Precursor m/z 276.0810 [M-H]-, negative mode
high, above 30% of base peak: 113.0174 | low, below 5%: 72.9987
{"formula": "C13H15N3O2S", "fragments": "113.0174 C4H5N2S-", "name": "2-{methyl[(5-methyl-1,3,4-thiadiazol-2-yl)methyl]amino}-2-phenylacetic acid", "smiles": "Cc1nnc(CN(C)C(C(=O)O)c2ccccc2)s1", "instrument": "Orbitrap ID-X", "collision_energy": "15% (normalized)"}
